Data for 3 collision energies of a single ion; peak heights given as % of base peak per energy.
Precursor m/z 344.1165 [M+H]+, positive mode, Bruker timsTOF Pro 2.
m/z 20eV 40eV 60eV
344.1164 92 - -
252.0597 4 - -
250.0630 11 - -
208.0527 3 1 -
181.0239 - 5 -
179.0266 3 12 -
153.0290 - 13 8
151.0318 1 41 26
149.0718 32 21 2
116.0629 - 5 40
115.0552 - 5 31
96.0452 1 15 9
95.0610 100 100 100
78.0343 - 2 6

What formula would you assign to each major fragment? 250.0630 C13H13ClNO2+, 179.0266 C10H8ClO+, 151.0318 C9H8Cl+, 149.0718 C8H9N2O+, 116.0629 C9H8+, 115.0552 C9H7+, 96.0452 C5H6NO+, 95.0610 C5H7N2+
Formula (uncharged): C18H18ClN3O2
Q: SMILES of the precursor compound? O=C(CCNC(=O)C1(c2ccc(Cl)cc2)CC1)Nc1ccncc1
